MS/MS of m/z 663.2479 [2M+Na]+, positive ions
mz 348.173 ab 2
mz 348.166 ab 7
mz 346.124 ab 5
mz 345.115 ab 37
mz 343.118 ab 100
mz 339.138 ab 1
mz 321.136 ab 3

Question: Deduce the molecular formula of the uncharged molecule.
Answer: C17H21ClN2O2
Question: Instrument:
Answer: Bruker timsTOF Pro 2
Question: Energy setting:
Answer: 40 eV
Question: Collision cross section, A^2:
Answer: 251.4
